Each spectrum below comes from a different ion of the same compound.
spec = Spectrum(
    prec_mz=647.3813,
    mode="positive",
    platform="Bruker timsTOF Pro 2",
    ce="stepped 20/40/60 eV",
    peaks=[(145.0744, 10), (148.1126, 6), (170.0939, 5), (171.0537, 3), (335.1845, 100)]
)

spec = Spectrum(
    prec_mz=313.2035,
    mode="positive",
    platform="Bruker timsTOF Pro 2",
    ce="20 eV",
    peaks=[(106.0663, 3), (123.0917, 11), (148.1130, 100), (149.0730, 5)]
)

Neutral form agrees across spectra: 312.1960 from 647.3813 as [2M+Na]+, 312.1962 from 313.2035 as [M+H]+.
- Composition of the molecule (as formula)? C18H24N4O
- Note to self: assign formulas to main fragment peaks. from the [2M+Na]+ precursor, 335.1845 C18H24N4NaO+; 171.0537 C8H8N2NaO+; 170.0939 C10H13NNa+; 148.1126 C10H14N+; 145.0744 C7H10N2Na+
- SMILES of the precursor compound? CCCNc1ccc(CNC(=O)NC(C)c2ccccn2)cc1
